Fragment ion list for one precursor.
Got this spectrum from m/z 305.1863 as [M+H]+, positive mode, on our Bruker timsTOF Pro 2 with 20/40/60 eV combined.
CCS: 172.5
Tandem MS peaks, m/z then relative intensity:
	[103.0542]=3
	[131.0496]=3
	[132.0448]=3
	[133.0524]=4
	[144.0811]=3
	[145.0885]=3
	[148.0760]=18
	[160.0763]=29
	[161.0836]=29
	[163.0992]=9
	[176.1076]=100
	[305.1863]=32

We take [M+H]+, so the intact neutral weighs 305.1863 - 1.0073 = 304.1790 Da.
Elemental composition C17H24N2O3 (+1.1 ppm, RDBE 7), picked from 16 formulas within 10 ppm.
Top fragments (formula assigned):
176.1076 C11H14NO+, loss of C6H11NO2
163.0992 C10H13NO+, loss of C7H12NO2
161.0836 C10H11NO+, loss of C7H14NO2
160.0763 C10H10NO+, loss of C7H15NO2
148.0760 C9H10NO+, loss of C8H15NO2
Pretty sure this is COc1cccc2c1N(CC(=O)N1CCOC(C)C1)CCC2 - formula checks out as C17H24N2O3.
